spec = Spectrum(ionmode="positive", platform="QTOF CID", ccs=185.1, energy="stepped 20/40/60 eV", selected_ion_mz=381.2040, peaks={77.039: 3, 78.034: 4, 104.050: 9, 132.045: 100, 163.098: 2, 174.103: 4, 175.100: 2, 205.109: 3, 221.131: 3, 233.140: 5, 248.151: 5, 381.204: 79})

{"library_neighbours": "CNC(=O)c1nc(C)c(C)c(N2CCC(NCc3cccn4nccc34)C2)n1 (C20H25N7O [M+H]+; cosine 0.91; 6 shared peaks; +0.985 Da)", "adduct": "[M+H]+", "candidate_formulas": "C18H33ClO6 (+0.4 ppm), C13H29F4N4O2P (+0.8 ppm), C20H24N6O2 (+1.7 ppm), C16H30ClFN4O3 (-6.1 ppm), C17H25F5N4 (-8.5 ppm); 63 CHNOPSFCl formulas within 10 ppm", "formula": "C20H24N6O2", "smiles": "CNC(=O)c1nc(C)c(C)c(N2CCC(NCc3cc4cccnc4o3)C2)n1"}
